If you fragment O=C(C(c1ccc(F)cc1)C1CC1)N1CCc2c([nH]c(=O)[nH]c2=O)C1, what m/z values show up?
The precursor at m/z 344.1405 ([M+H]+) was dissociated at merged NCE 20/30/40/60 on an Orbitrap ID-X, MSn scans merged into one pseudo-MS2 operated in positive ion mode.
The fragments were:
TALL (above 30% of base peak): [141.015	170.000]
MEDIUM (5-30%): [63.023	64.018	80.049	109.045	126.982	151.050	194.056	344.140]
